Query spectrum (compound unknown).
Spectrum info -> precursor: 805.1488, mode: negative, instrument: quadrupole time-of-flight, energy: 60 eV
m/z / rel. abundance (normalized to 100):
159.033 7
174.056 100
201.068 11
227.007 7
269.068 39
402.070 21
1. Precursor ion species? [2M-H]-
2. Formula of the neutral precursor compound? C17H17N5O3S2
3. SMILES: n1(-c2ccc(OC)cc2)ccc(=O)c(C(=O)Nc2nnc(SCCC)s2)n1
